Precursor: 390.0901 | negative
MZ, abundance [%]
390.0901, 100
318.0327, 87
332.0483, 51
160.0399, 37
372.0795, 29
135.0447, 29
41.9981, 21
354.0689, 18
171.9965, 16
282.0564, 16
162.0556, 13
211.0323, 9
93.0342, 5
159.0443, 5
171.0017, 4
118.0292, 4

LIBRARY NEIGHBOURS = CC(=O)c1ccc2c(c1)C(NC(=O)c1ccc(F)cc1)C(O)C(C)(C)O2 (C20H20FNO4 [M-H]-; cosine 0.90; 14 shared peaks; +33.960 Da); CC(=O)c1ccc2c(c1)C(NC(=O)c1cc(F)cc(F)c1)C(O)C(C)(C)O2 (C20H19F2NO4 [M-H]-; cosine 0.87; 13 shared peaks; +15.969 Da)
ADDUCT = [M-H]-
FORMULA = C20H19ClFNO4
FRAGMENTS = 372.0795 C20H16ClFNO3-, 354.0689 C20H14ClFNO2-, 162.0556 C9H8NO2-, 160.0399 C9H6NO2-, 159.0443 C10H7O2-, 135.0447 C8H7O2-, 93.0342 C6H5O-, 41.9981 CNO-
NEUTRAL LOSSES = H2O (water) to 372.0795; H4O2 (two waters) to 354.0689
DIAGNOSTIC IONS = 41.9981 = cyanate
RDBE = 11
GROUPS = amide; ketone; alcohol; benzene ring; aryl fluoride; aryl chloride
SMILES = CC(=O)c1ccc2c(c1)C(NC(=O)c1ccc(F)c(Cl)c1)C(O)C(C)(C)O2
NAME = Tonabersat
INSTRUMENT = Orbitrap ID-X
COLLISION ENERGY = stepped or merged NCE 20/30/60
